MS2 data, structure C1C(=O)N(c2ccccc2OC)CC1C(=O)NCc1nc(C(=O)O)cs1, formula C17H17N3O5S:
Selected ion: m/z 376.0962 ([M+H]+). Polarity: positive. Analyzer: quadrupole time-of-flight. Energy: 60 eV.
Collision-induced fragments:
big peaks [above 30% of base peak]	120.045, 121.052, 136.076
mid-size peaks [5-30%]	93.058, 106.065, 130.066, 147.068, 162.092
